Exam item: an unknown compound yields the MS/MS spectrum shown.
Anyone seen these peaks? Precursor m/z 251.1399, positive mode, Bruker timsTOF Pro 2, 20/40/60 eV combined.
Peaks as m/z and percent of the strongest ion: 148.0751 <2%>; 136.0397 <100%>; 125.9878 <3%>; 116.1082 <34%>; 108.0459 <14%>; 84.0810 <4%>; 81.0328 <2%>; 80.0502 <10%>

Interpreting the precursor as [M+H]+ gives M = 251.1399 - 1.0073, i.e. 250.1326 Da.
Got 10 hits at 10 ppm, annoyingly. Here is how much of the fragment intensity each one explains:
C10H19FN2O4 -1.0 ppm, 23%
C13H18N2O3 +3.5 ppm, 96%
C11H15FN6 -6.4 ppm, 30%
C8H19ClN6O +6.9 ppm, 81%
C7H19N6O2P +7.6 ppm, 90%
best_formula=C13H18N2O3 ppm_error=+3.5 rdbe=6
Key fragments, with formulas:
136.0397 C7H6NO2+, loss of C6H13NO
116.1082 C6H14NO+, loss of C7H5NO2
108.0459 C6H6NO+, loss of C7H13NO2
84.0810 C5H10N+, loss of C8H9NO3
80.0502 C5H6N+, loss of C8H13NO3
Rough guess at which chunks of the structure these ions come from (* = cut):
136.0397 *C(=O)c1ccc(C)[nH]c1=O
116.1082 *N(CCOC)C1CC1
108.0459 *c1ccc(C)[nH]c1=O
84.0810 *CCN(*)C1CC1
Best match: COCCN(C(=O)c1ccc(C)[nH]c1=O)C1CC1 [C13H18N2O3]
